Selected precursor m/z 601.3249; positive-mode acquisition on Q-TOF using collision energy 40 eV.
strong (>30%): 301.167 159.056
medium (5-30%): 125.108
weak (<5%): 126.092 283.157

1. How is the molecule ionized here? [2M+H]+
2. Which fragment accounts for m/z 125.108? C7H13N2+
3. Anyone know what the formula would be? C16H20N4O2
4. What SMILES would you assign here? CC(CN1CCCC1=O)NC(=O)c1ccc2c(c1)ncn2C
